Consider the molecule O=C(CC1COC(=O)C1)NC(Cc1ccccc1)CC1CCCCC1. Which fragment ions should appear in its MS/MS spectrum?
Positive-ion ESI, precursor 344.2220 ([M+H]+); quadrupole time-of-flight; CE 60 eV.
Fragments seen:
91.055 100
98.060 13
109.029 13
105.070 11
126.055 8
81.034 5
103.054 3
117.070 3
84.045 3
131.086 3
79.054 2
